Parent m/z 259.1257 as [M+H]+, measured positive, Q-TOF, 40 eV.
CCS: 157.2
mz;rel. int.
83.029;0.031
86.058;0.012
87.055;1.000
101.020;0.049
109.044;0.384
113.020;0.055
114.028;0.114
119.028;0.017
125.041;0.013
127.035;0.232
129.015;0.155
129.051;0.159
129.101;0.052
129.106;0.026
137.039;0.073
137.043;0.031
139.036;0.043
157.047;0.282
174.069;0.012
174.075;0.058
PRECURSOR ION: C12H17F2N2O2+
FORMULA: C12H16F2N2O2
SMILES: CC(C)NC(=O)NCCOc1ccc(F)cc1F
